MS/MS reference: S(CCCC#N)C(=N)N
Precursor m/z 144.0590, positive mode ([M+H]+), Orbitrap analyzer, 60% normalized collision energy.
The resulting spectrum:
41.039;18 [C3H5+]
42.034;3 [C2H4N+]
43.029;27 [CH3N2+]
59.990;100 [CH2NS+]
68.049;22 [C4H6N+]
77.017;10 [CH5N2S+]
85.010;5 [C4H5S+]
102.037;12 [C4H8NS+]
